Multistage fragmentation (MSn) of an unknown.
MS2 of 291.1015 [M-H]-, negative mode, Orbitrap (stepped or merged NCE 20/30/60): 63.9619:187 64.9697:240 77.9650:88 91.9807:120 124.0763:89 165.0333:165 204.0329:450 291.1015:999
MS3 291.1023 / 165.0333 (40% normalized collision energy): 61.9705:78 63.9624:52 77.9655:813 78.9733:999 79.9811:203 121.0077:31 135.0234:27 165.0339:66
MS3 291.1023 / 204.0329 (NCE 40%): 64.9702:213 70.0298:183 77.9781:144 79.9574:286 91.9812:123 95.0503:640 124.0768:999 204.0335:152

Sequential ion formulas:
C11H19N2O5S-, minus C7H10O2 gives C4H9N2O3S-
C11H19N2O5S-, minus C4H9NO gives C7H10NO4S-
FORMULA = C11H20N2O5S
SMILES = C1COCCN1S(=O)(=O)N1CCC(CCC(=O)O)C1
